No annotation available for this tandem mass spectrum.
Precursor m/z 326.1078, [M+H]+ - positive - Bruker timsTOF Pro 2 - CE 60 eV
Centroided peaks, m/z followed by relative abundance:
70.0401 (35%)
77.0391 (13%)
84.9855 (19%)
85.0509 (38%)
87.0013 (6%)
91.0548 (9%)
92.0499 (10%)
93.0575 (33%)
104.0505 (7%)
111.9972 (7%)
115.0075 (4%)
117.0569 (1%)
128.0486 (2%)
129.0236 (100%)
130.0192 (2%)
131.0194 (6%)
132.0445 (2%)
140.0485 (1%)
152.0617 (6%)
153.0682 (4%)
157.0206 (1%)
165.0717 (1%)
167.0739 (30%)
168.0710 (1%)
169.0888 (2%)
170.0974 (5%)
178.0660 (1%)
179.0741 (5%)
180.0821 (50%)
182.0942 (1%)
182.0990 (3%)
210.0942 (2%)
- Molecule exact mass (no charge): 325.0997
- Assigned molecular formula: C16H15N5OS
- What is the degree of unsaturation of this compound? 12
- Enter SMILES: Nc1nnc(SCC(=O)Nc2ccc(-c3ccccc3)cc2)[nH]1
